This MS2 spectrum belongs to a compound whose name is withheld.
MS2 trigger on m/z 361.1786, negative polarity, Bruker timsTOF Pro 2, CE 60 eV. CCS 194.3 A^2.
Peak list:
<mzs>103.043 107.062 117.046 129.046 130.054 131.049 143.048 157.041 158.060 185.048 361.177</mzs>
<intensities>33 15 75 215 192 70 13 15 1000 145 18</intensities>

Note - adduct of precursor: [M-H]-. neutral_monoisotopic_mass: 362.1855. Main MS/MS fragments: 185.048 C9H5N4O-; 158.060 C10H8NO-; 131.049 C9H7O-; 130.054 C8H6N2-; 129.046 C8H5N2-; 117.046 C7H5N2-; 103.043 C7H5N-. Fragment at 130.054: C8H6N2-. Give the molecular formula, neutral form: C20H22N6O. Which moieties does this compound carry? amide, aniline nitrogen, benzene ring, pyridine, piperidine. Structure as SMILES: c1cc(C)cnc1N1CCC(C(=O)Nc2ccc(-c3nnc[nH]3)cc2)CC1.
